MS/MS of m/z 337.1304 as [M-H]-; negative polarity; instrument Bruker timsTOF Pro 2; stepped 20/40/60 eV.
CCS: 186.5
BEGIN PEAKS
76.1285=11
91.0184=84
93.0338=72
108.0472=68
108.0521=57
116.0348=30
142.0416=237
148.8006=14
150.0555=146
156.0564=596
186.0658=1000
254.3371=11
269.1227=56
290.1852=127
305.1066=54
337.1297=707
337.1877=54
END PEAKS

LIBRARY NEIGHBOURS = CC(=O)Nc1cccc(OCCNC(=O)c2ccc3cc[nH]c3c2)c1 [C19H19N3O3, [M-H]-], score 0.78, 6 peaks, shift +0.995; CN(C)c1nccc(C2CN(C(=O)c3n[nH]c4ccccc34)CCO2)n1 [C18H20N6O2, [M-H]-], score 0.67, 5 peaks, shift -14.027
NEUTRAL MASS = 338.1379
FORMULA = C18H18N4O3
FRAGMENTS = 156.0564 C9H6N3-, 150.0555 C8H8NO2-, 142.0416 C8H4N3-, 93.0338 C6H5O-, 91.0184 C6H3O-
SMILES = CC(=O)Nc1cccc(OCCNC(=O)c2ccc3[nH]cnc3c2)c1
